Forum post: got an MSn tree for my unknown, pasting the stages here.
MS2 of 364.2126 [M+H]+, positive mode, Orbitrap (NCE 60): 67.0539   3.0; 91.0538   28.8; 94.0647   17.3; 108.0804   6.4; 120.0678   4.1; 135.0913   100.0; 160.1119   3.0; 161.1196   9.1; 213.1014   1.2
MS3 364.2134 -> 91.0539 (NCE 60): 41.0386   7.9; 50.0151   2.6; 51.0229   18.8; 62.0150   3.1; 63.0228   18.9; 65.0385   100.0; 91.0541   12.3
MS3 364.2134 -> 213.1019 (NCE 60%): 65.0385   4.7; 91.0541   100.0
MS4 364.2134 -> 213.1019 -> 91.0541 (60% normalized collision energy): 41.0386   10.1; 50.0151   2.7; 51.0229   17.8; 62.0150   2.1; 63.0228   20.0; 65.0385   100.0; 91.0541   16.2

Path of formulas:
C21H26N5O+ -(C14H19N5O)-> C7H7+
C21H26N5O+ -(C8H13N3)-> C13H13N2O+ -(C6H6N2O)-> C7H7+
1. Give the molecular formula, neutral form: C21H25N5O
2. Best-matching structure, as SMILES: C(C)c1c(C(=O)NC2CCCc3nn(C)cc32)cnn1Cc1ccccc1
